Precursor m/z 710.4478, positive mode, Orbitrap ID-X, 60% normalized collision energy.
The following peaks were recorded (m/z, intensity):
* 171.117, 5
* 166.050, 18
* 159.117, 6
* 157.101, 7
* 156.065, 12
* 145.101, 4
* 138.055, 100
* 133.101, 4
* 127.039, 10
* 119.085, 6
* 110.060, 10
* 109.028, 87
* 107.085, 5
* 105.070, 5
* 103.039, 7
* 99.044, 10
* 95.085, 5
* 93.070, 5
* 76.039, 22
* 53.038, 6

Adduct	[M+H]+
Formula	C38H63NO11
Np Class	Terpenoids > Triterpenoids
Smiles	CC(O)(CC(=O)NCC(=O)O)CC(=O)OC1C(O)CC2(C)C3=C(CCC2C1(C)C)C1(C)CCC(C(CO)CCC(O)C(C)(C)O)C1(C)C(O)C3
Name	Fasciculic acid C
